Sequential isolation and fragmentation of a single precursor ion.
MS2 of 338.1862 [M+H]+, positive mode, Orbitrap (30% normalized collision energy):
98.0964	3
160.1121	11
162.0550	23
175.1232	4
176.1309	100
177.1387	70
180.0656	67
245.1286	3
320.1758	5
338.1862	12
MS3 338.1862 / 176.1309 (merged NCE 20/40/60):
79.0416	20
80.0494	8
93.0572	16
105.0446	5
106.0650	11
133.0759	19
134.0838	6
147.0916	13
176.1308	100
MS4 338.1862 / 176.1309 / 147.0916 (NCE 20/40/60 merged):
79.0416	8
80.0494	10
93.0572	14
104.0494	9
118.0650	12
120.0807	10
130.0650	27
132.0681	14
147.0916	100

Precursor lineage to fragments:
C20H24N3O2+, minus C9H8NO2 gives C11H16N2+, minus C2H5 gives C9H11N2+
Give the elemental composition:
C20H23N3O2
Any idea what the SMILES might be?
O=C(c1ccc(C2CC2)[nH]c1=O)N1CCCCCC1c1ccncc1
